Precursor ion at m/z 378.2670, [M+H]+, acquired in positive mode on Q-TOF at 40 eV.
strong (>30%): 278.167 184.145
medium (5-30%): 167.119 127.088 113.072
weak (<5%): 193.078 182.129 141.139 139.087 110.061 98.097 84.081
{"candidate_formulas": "C20H32FN5O (+1.7 ppm), C19H37ClFN3O (-3.2 ppm), C23H31N5 (+4.7 ppm), C15H32F5N5 (+5.1 ppm), C19H36FNO5 (+5.2 ppm); 17 CHNOPSFCl formulas within 10 ppm", "formula": "C20H32FN5O", "fragments": "278.167 C15H21FN3O+, 184.145 C9H18N3O+, 167.119 C9H15N2O+, 141.139 C8H17N2+, 127.088 C6H11N2O+, 113.072 C5H9N2O+, 84.081 C5H10N+", "name": "4-[(2-fluorophenyl)amino]-N-[1-(4-methylpiperazin-1-yl)propan-2-yl]piperidine-1-carboxamide", "smiles": "CC(CN1CCN(C)CC1)NC(=O)N1CCC(Nc2ccccc2F)CC1"}
